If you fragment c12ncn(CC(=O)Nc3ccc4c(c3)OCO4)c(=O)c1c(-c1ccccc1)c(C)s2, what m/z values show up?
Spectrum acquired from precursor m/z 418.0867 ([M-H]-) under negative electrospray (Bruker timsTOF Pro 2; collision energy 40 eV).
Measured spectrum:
134.025 | 4; 173.044 | 16; 240.036 | 8; 241.044 | 100; 255.060 | 46
